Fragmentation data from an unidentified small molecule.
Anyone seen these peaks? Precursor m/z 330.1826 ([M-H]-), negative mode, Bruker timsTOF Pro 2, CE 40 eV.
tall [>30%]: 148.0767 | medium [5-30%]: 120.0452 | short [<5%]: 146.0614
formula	C18H25N3O3
smiles	CN(C)C(=O)N1CCC(C(=O)N2CCCc3cccc(O)c32)CC1
name	4-(8-hydroxy-1,2,3,4-tetrahydroquinoline-1-carbonyl)-N,N-dimethylpiperidine-1-carboxamide
